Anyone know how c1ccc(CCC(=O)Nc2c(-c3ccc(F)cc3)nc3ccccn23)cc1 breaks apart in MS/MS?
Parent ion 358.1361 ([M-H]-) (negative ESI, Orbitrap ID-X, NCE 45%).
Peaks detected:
211.067,4.6
225.070,15.7
226.077,100.0
236.062,5.1
266.072,3.5
315.129,3.7
340.125,3.0
358.135,63.1
